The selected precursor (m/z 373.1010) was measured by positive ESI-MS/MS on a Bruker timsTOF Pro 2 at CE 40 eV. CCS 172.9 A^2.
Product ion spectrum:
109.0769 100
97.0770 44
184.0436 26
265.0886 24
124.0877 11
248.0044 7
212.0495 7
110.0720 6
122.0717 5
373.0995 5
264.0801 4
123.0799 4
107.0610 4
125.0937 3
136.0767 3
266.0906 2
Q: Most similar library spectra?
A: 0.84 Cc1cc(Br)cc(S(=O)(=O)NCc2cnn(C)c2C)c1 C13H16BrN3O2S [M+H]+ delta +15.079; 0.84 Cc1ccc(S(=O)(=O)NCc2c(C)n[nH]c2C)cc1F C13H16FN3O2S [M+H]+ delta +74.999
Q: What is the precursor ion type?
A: [M+H]+
Q: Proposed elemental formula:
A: C14H20N4O4S2
Q: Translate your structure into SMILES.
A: Cc1nn(C)cc1CNS(=O)(=O)c1ccc(S(=O)(=O)N(C)C)cc1
